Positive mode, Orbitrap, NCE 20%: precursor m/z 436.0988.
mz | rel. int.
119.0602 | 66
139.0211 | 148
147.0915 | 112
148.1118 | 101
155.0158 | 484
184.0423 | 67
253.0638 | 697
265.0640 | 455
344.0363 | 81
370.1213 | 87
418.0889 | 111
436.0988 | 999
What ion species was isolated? [M+H]+. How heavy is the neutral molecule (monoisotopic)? 435.0923. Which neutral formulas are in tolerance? C13H21Cl2F6N3O2 (+0.1 ppm), C14H13F4N7O5 (+0.2 ppm), C19H21N3O5S2 (-1.7 ppm), C16H22NO11P (-3.5 ppm), C13H27Cl2N5O3S2 (-3.9 ppm); 132 CHNOPSFCl formulas within 5 ppm. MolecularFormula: C19H21N3O5S2. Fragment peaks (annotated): 418.0889 C19H20N3O4S2+, 344.0363 C12H14N3O5S2+, 265.0640 C12H13N2O3S+, 253.0638 C11H13N2O3S+, 184.0423 C8H10NO2S+, 155.0158 C7H7O2S+, 139.0211 C7H7OS+. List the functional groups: sulfone; sulfonamide; benzene ring. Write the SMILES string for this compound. Cc1ccc(S(=O)(=O)Cc2noc(CCNS(=O)(=O)c3ccc(C)cc3)n2)cc1. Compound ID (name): 4-METHYL-N-(2-{3-[(4-METHYLBENZENESULFONYL)METHYL]-1,2,4-OXADIAZOL-5-YL}ETHYL)BENZENE-1-SULFONAMIDE.
